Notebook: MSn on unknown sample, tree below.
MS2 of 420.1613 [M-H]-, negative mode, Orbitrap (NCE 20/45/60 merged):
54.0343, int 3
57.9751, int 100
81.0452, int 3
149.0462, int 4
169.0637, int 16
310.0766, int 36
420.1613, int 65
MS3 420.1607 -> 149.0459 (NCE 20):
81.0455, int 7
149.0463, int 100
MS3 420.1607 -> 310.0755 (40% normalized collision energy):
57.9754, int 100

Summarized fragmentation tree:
C21H22N7OS- -(C6H10N2)-> C15H12N5OS-
Which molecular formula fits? C21H23N7OS. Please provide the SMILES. Cc1cccc(-c2nc3sc(N4CCCCC4)nn3c2NC(=O)c2ccnn2C)c1.
